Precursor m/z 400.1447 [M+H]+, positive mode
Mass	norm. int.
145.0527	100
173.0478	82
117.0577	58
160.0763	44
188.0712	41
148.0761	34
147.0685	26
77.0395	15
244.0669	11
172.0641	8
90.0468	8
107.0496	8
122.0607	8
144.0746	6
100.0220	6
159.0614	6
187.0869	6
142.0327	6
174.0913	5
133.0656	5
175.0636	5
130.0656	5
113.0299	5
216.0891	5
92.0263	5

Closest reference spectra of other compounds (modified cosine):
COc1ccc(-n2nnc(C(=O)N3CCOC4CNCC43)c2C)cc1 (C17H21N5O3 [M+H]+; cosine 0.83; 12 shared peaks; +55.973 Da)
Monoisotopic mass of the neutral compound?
399.1365
Molecular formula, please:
C19H21N5O3S
Enter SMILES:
COc1ccc(-n2nnc(C(=O)N3CCOCC3c3nc(C)cs3)c2C)cc1
Name:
4-[1-(4-methoxyphenyl)-5-methyl-1H-1,2,3-triazole-4-carbonyl]-3-(4-methyl-1,3-thiazol-2-yl)morpholine
Instrument:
Bruker timsTOF Pro 2
Collision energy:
60 eV
CCS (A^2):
196.8
